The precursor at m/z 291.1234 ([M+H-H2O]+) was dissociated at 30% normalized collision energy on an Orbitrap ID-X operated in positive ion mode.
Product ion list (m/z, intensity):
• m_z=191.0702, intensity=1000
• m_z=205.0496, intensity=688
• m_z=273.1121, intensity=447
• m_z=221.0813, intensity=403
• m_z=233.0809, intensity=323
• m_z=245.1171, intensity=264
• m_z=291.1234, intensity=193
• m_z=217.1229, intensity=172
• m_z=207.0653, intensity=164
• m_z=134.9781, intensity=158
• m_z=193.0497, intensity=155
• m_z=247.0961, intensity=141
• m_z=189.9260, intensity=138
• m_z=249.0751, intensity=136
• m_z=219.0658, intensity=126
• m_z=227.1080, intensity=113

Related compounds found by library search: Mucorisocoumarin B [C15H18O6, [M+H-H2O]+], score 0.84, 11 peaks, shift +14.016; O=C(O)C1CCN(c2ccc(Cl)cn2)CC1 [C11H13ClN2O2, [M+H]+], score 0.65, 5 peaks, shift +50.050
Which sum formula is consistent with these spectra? C16H20O6
Major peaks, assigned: 273.1121 C16H17O4+, 245.1171 C15H17O3+, 233.0809 C13H13O4+, 221.0813 C12H13O4+, 217.1229 C14H17O2+, 207.0653 C11H11O4+, 205.0496 C11H9O4+, 191.0702 C11H11O3+
Which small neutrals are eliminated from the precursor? H2O (water) to 273.1121
Report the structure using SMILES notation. C(c1cc2cc(OC)cc(OC)c2c(=O)o1)C(O)CC(C)O
